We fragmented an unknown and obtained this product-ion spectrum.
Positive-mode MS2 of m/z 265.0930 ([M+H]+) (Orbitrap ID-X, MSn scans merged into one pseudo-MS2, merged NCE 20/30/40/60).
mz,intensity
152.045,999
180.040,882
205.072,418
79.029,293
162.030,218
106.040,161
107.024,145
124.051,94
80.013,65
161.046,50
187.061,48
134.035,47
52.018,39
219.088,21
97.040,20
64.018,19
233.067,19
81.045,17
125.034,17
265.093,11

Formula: C11H12N4O4
Smiles: COC(=O)C(C)NC(=O)c1ccc2[nH]c(=O)[nH]c2n1
